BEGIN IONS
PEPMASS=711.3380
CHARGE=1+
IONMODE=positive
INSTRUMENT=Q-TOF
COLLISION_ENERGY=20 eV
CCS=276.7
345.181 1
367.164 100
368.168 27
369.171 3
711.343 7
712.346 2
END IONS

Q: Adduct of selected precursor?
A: [2M+Na]+
Q: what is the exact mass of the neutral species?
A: 344.1736
Q: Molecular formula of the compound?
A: C19H24N2O4
